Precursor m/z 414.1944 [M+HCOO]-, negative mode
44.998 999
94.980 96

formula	C20H24FN5O
smiles	O=C(CN1CCN(c2ccc(C3CC3)nn2)CC1)NCc1ccc(F)cc1
name	2-[4-(6-cyclopropylpyridazin-3-yl)piperazin-1-yl]-N-[(4-fluorophenyl)methyl]acetamide
instrument	Orbitrap ID-X
collision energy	NCE 15
